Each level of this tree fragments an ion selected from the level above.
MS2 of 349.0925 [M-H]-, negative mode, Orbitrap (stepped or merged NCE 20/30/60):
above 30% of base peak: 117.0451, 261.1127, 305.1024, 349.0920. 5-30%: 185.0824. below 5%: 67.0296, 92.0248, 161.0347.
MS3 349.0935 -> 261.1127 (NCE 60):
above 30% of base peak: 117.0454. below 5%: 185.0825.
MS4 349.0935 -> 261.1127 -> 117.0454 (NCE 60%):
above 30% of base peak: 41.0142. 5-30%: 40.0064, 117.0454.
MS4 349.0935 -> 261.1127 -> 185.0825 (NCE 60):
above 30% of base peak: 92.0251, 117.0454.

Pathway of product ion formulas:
C18H13N4O4- -(C2O4)-> C16H13N4- -(C6H4)-> C10H9N4-
formula: C18H14N4O4
smiles: c1cc(C(=O)O)ccc1Nc1ccnc(Nc2cccc(C(=O)O)c2)n1
